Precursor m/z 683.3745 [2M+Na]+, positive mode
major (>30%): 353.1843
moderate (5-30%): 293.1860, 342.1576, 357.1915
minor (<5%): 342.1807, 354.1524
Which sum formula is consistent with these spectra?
C19H26N2O3
Which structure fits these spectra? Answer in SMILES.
CC(C)CC1C(=O)NCCN1C(=O)c1cccc(C2CCOC2)c1
Instrument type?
Bruker timsTOF Pro 2
Collision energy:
20 eV
Collision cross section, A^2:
256.8
